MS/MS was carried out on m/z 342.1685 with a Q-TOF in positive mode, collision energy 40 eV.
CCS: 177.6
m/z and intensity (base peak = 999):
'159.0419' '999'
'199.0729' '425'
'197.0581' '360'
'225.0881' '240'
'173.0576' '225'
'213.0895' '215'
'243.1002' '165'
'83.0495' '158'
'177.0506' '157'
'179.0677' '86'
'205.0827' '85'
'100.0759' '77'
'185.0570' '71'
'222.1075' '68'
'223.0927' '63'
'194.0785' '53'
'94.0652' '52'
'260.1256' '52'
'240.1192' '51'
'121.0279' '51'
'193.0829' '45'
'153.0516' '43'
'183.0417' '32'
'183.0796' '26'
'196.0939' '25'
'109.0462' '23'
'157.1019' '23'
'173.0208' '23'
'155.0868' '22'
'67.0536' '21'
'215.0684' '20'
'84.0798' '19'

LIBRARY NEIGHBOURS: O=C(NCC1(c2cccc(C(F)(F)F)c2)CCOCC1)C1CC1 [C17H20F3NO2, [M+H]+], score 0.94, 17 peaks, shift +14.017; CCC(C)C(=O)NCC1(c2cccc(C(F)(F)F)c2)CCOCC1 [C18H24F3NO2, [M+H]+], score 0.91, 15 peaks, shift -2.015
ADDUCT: [M+H]+
NEUTRAL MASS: 341.1603
CANDIDATE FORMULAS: C18H22F3NO2 (+2.8 ppm), C13H23ClF3N5 (+5.3 ppm), C24H20FN (+9.5 ppm); 44 CHNOPSFCl formulas within 10 ppm
FORMULA: C18H22F3NO2
FRAGMENTS: 225.0881 C13H12F3+, 199.0729 C11H10F3+, 197.0581 C11H8F3+, 173.0576 C9H8F3+, 159.0419 C8H6F3+
SMILES: O=C(NCC1(c2cccc(C(F)(F)F)c2)CCOCC1)C1CCC1
